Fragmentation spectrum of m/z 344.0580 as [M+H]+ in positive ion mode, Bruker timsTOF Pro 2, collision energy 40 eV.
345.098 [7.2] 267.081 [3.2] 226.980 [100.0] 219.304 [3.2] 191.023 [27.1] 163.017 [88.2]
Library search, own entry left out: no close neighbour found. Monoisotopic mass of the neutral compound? 343.0501. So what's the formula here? C12H13F4NO4S. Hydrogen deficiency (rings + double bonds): 5. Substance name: ethyl 2-[N-methyl-4-fluoro-3-(trifluoromethyl)benzenesulfonamido]acetate. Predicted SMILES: CCOC(=O)CN(C)S(=O)(=O)c1ccc(F)c(C(F)(F)F)c1.
